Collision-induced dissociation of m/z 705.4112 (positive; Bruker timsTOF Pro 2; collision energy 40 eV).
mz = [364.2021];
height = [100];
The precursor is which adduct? [2M+Na]+
Neutral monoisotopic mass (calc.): 341.2103
Candidate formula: C20H27N3O2
